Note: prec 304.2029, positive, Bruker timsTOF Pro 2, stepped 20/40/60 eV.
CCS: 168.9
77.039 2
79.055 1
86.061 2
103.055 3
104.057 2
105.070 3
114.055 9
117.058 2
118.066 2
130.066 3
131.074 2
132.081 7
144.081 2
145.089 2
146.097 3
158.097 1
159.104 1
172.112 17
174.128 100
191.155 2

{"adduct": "[M+H]+", "candidate_formulas": "C16H30ClNO2 (-2.9 ppm), C17H25N3O2 (+3.1 ppm), C14H29N3O2S (-8.0 ppm); 11 CHNOPSFCl formulas within 10 ppm", "formula": "C17H25N3O2", "precursor_ion": "C17H26N3O2+", "fragments": "174.128 C12H16N+; 172.112 C12H14N+; 146.097 C10H12N+; 132.081 C9H10N+; 130.066 C9H8N+; 114.055 C5H8NO2+", "rdbe": "7", "smiles": "CC(=O)N(C)CC(=O)NC(C)c1cccc(N2CCCC2)c1"}
